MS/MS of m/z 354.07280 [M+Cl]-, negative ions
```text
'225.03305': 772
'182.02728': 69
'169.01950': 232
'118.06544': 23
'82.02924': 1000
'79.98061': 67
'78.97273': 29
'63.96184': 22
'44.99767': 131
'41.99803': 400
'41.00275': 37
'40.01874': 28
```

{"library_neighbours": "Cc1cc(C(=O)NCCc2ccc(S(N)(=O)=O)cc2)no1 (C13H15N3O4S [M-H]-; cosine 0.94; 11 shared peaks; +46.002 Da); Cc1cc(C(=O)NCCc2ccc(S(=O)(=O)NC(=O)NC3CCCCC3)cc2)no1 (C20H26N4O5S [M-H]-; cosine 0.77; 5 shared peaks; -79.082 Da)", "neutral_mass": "319.1042", "formula": "C17H18FNO2S", "fragments": "41.99803 CNO-, 41.00275 C2HO-", "instrument": "Orbitrap ID-X", "collision_energy": "NCE 60%"}
